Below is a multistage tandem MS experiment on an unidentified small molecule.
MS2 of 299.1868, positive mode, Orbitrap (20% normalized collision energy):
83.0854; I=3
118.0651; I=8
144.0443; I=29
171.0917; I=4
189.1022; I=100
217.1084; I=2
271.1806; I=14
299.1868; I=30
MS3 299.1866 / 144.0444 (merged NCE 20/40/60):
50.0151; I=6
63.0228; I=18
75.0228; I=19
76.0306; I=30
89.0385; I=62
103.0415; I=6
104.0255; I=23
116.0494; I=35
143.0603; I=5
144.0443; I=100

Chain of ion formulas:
C17H23N4O+, minus C8H17N3 gives C9H6NO+
{"adduct": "[M+H]+", "formula": "C17H22N4O", "smiles": "C(=O)(c1ccc(-n2ccnn2)cc1)N(CC)C1CCCCC1"}
